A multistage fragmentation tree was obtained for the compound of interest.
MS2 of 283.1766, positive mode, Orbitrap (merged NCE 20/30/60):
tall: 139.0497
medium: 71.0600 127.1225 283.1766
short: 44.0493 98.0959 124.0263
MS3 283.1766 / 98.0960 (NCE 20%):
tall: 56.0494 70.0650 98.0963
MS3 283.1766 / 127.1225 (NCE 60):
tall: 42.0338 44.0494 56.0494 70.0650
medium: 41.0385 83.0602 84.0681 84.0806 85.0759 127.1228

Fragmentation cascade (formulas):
C13H23N4O3+, minus C7H11N3O3 gives C6H12N+
C13H23N4O3+, minus C6H8N2O3 gives C7H15N2+
1. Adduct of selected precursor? [M+H]+
2. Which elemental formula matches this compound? C13H22N4O3
3. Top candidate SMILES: COc1nn(C)cc1C(=O)N1CCN(CC(C)O)CC1
